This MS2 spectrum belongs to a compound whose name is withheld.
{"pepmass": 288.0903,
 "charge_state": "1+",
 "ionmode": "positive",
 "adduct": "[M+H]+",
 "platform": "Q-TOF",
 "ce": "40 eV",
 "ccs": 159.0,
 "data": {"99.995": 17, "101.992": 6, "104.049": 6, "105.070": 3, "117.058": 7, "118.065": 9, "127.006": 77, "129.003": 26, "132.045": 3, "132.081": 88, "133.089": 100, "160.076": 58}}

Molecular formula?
C15H14ClN3O
SMILES:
Cc1ncc(Cl)c(C(=O)N2CCCc3ccccc32)n1
Any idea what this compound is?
1-(5-chloro-2-methylpyrimidine-4-carbonyl)-1,2,3,4-tetrahydroquinoline
